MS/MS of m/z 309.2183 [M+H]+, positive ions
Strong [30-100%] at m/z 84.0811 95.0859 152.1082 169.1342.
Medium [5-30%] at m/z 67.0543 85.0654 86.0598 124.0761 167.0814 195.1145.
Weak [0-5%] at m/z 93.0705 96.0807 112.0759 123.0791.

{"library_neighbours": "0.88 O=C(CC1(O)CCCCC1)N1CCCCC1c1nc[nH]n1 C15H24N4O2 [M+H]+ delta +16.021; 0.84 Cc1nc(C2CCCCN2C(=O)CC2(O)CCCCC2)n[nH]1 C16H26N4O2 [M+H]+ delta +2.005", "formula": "C17H28N2O3", "rdbe": "5", "smiles": "O=C(C(O)C1CCCCC1)N1CCC(N2CCCC2=O)CC1", "instrument": "Bruker timsTOF Pro 2", "collision_energy": "40 eV", "ccs": "174.8"}
